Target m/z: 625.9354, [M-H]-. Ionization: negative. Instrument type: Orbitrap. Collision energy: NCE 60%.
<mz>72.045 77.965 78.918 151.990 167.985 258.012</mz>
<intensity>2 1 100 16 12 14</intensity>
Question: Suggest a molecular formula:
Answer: C24H17BrCl2FN3O5S
Question: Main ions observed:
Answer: 78.918 Br-
Question: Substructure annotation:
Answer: amide; nitrile; sulfonamide; benzene ring; aryl fluoride; aryl chloride; aryl bromide
Question: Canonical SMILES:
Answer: CCC(=O)NS(=O)(=O)c1ccc(NC(=O)Cc2ccc(Br)c(Oc3cc(Cl)cc(C#N)c3)c2F)c(Cl)c1
Question: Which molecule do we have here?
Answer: Elsulfavirine
